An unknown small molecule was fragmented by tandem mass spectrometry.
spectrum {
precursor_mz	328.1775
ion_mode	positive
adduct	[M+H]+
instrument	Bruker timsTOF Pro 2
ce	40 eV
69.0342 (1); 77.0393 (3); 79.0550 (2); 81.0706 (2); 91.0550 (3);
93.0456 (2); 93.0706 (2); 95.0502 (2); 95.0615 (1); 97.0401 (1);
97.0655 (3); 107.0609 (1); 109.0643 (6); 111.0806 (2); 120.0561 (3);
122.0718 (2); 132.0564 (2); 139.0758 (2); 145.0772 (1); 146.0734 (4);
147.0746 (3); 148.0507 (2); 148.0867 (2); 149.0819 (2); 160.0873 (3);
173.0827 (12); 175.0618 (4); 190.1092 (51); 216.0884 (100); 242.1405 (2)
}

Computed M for [M+H]+: 328.1775 - 1.0073 = 327.1702
Filtering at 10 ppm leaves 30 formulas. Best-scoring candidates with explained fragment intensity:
C17H21N5O2 +2.1 ppm, 100%
C15H26N3O3P -2.9 ppm, 100%
C16H26ClN3O2 -3.5 ppm, 96%
C16H25NO6 +6.2 ppm, 96%
Rather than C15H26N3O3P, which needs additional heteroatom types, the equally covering C17H21N5O2 is selected (+2.1 ppm, RDBE 10).
Annotated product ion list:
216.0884 C10H10N5O+, loss of C7H12O
190.1092 C9H12N5+, loss of C8H10O2
173.0827 C9H9N4+, loss of C8H13NO2
109.0643 C7H9O+, loss of C10H13N5O
77.0393 C6H5+, loss of C11H17N5O2
Here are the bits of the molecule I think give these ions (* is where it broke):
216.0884 *C(=O)Nc1cc(C)nn1-c1ccc(C)nn1
190.1092 *Nc1cc(C)nn1-c1ccc(C)nn1
173.0827 *c1cc(C)nn1-c1ccc(C)nn1
109.0643 *C1CCOC1C1CC1
Conclusion: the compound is C1(C2OCCC2C(=O)Nc2cc(C)nn2-c2ccc(C)nn2)CC1, formula C17H21N5O2.
